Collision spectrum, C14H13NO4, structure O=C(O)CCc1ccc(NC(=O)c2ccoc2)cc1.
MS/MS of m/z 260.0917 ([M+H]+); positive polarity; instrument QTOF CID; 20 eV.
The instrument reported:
95.0129 : 13 C5H3O2+; 107.0495 : 6; 200.0712 : 100 C12H10NO2+; 214.0868 : 4 C13H12NO2+; 242.0811 : 12 C14H12NO3+; 260.0917 : 6 C14H14NO4+
CCS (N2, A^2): 160.0
